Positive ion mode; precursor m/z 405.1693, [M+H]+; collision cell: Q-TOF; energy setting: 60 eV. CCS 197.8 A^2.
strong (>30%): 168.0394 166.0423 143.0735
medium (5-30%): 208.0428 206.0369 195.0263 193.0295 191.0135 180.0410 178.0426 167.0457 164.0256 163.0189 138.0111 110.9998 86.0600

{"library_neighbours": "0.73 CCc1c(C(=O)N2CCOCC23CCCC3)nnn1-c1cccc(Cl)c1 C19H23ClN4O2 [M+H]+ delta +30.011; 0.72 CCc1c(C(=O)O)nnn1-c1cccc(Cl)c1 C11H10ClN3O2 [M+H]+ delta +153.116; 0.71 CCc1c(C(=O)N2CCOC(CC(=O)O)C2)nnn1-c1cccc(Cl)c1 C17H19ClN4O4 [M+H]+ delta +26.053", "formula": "C20H25ClN4O3", "fragments": "110.9998 C6H4Cl+, 86.0600 C4H8NO+", "smiles": "CCc1c(C(=O)N2CCOCC2CC2CCCO2)nnn1-c1cccc(Cl)c1"}
